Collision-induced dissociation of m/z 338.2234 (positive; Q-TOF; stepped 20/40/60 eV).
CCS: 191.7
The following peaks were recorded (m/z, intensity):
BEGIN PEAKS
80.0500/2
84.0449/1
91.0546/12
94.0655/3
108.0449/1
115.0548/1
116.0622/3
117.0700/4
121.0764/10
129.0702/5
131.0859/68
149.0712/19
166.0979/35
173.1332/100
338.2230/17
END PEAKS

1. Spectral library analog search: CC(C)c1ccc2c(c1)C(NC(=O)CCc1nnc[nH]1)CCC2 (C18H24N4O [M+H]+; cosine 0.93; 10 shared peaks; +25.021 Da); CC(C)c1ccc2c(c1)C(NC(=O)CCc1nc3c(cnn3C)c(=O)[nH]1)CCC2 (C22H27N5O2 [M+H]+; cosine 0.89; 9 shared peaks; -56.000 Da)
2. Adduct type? [M+H]+
3. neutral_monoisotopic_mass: 337.2154
4. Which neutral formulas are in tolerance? C21H27N3O (+2.1 ppm), C17H33ClFNO2 (-6.7 ppm), C14H32N3O4P (+9.1 ppm); 17 CHNOPSFCl formulas within 10 ppm
5. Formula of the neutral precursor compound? C21H27N3O
6. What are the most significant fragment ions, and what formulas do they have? 173.1332 C13H17+, 166.0979 C8H12N3O+, 149.0712 C8H9N2O+, 131.0859 C10H11+, 91.0546 C7H7+
7. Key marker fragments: 91.0546 = benzyl/tropylium
8. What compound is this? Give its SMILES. CC(C)c1ccc2c(c1)C(NC(=O)C1CC1c1cnn(C)c1)CCC2
